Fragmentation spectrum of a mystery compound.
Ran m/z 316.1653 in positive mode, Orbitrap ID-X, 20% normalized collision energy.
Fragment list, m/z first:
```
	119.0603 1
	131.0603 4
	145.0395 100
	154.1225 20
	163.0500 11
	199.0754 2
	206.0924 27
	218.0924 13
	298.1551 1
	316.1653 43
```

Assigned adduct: [M+H]+. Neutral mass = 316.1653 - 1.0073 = 315.1580 Da.
Mass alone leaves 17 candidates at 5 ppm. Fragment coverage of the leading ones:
C17H21N3O3 -0.9 ppm, 100%
C8H23FN7O3P -1.2 ppm, 24%
C12H22ClN7O +1.9 ppm, 35%
C11H22N7O2P +2.4 ppm, 36%
C10H18FN9O2 +4.0 ppm, 43%
Most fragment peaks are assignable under C17H21N3O3, so it is kept (-0.9 ppm, RDBE 9).
With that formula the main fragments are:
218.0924 C11H12N3O2+, loss of C6H10O
206.0924 C10H12N3O2+, loss of C7H10O
154.1225 C9H16NO+, loss of C8H6N2O2
145.0395 C8H5N2O+, loss of C9H17NO2
Cleaved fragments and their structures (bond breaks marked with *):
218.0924 *CN(CCO*)C(=O)c1ccc2cccnn12
206.0924 *OCCN(*)C(=O)c1ccc2cccnn12
145.0395 *C(=O)c1ccc2cccnn12
The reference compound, O=C(c1ccc2cccnn12)N1CCOC2(CCOCC2)CC1, has the formula C17H21N3O3.
